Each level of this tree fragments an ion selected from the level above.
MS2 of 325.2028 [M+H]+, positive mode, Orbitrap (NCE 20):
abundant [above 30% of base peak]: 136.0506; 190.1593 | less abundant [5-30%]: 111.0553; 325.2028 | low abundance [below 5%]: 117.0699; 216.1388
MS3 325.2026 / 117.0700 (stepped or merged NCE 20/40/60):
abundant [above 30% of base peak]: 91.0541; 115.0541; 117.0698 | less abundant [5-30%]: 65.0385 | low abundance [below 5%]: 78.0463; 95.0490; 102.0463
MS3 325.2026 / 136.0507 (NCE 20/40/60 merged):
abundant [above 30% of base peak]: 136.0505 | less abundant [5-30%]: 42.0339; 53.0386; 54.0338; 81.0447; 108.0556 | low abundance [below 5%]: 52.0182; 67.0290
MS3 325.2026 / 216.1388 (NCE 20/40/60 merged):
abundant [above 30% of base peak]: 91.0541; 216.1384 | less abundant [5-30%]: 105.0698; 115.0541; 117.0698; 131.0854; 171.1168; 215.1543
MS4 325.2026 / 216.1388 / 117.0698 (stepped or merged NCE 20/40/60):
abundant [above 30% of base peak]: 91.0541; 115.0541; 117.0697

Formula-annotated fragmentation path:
C19H25N4O+, minus C10H16N4O gives C9H9+
C19H25N4O+, minus C13H19N gives C6H6N3O+
C19H25N4O+, minus C5H7N3 gives C14H18NO+, minus C5H9NO gives C9H9+
Formula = C19H24N4O
Smiles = Cc1nnccc1NC(=O)N1CCC(CCc2ccccc2)CC1
